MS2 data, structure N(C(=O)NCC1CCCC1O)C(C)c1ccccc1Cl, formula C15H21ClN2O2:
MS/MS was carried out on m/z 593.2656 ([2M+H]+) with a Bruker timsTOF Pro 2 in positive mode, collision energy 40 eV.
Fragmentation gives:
116.1075 999 C6H14NO+
297.1370 746 C15H22ClN2O2+
279.1268 567 C15H20ClN2O+
98.0973 259 C6H12N+
141.1024 67 C7H13N2O+
139.0297 39
159.1138 34 C7H15N2O2+
CCS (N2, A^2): 241.0
